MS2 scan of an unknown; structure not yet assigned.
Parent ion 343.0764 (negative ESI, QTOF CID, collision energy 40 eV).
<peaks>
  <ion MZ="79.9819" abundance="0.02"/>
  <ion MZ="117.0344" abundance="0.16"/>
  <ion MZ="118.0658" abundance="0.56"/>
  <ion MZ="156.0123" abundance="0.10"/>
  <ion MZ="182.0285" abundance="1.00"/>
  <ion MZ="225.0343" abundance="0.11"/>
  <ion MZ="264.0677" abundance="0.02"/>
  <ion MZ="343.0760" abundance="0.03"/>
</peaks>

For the [M-H]- case the neutral comes to 343.0764 + 1.0073 = 344.0837 Da.
Considering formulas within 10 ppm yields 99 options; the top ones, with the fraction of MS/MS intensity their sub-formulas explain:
C10H16N8O2S2 -0.3 ppm, 100%
C16H14FN4O2P -0.5 ppm, 100%
C15H10F2N6O2 +1.0 ppm, 99%
C14H17FN2O5S -1.6 ppm, 100%
C17H16N2O4S +1.7 ppm, 100%
Explained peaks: C17H16N2O4S ties C10H16N8O2S2. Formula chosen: C17H16N2O4S (+1.7 ppm, RDBE 11).
Interpreting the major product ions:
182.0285 C8H8NO2S-, loss of C9H7NO2
156.0123 C6H6NO2S-, loss of C11H9NO2
118.0658 C8H8N-, loss of C9H7NO4S
117.0344 C8H5O-, loss of C9H10N2O3S
Possible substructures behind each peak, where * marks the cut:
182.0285 *C(C)c1ccc(S(N)(=O)=O)cc1
156.0123 *c1ccc(S(N)(=O)=O)cc1
118.0658 *NC(C)c1ccc(*)cc1
117.0344 *c1cc2ccccc2o1
Thus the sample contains N-[1-(4-sulfamoylphenyl)ethyl]-1-benzofuran-2-carboxamide (C17H16N2O4S), drawn as CC(NC(=O)c1cc2ccccc2o1)c1ccc(S(N)(=O)=O)cc1.
